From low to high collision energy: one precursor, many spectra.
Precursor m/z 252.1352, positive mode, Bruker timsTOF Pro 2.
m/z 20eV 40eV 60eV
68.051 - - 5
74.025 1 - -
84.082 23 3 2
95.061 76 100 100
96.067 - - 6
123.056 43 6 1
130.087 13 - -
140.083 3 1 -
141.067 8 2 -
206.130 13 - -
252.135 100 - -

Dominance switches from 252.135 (C12H18N3O3+) to 95.061 (C5H7N2+) across the collision energy range.
1. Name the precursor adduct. [M+H]+
2. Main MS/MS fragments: 206.130 C11H16N3O+, 130.087 C6H12NO2+, 123.056 C6H7N2O+, 95.061 C5H7N2+, 84.082 C5H10N+
3. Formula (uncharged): C12H17N3O3
4. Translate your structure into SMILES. Cn1cc(CC(=O)NC(CC2CC2)C(=O)O)cn1
